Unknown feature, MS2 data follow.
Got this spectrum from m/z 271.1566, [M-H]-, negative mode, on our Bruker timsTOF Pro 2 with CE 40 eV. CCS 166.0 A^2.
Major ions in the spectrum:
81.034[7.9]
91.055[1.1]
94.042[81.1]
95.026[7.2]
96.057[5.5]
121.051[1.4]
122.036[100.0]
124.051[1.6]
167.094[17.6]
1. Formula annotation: C15H20N4O
2. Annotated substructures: amide, benzene ring
3. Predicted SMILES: CCN(Cc1ccccc1C)C(=O)CCc1nnc[nH]1
